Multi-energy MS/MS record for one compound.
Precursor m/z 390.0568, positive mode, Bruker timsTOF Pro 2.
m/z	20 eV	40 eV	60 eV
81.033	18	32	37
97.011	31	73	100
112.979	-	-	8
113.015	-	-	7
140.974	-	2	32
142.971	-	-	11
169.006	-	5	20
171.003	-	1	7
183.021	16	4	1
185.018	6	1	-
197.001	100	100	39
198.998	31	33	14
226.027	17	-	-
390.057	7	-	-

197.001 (C9H6ClO3+) dominates at low energy and 97.011 (C5H5S+) at high energy.
{"adduct": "[M+H]+", "fragments": "226.027 C10H9ClNO3+, 197.001 C9H6ClO3+, 183.021 C9H8ClO2+, 169.006 C8H6ClO2+, 140.974 C6H2ClO2+, 97.011 C5H5S+, 81.033 C5H5O+", "formula": "C19H16ClNO4S", "smiles": "O=C(c1cc(Cl)c2c(c1)OCCO2)N(Cc1ccco1)Cc1cccs1", "name": "8-chloro-N-[(furan-2-yl)methyl]-N-[(thiophen-2-yl)methyl]-2,3-dihydro-1,4-benzodioxine-6-carboxamide"}
